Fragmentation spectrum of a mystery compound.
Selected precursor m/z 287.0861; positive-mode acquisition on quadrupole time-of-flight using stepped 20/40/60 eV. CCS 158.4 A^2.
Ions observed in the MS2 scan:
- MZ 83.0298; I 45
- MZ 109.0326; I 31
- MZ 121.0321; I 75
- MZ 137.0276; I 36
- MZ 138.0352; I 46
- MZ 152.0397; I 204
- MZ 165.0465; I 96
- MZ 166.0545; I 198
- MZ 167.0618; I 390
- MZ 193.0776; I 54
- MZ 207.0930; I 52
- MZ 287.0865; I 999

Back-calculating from [M+H]+, 287.0861 - 1.0073 yields a neutral mass of 286.0788 Da.
Taking C12H15FN2O3S from the 46 candidates at 10 ppm (+0.3 ppm error, RDBE 6).
Interpreting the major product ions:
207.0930 C11H12FN2O+, loss of CH4O2S
193.0776 C10H10FN2O+, loss of C2H6O2S
167.0618 C8H8FN2O+, loss of C4H8O2S
165.0465 C8H6FN2O+, loss of C4H10O2S
138.0352 C7H5FNO+, loss of C5H11NO2S
121.0321 C4H9O2S+, loss of C8H7FN2O
109.0326 C3H9O2S+, loss of C9H7FN2O
Structure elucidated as CC(CS(C)(=O)=O)N(C)c1nc2ccc(F)cc2o1; its formula is C12H15FN2O3S.
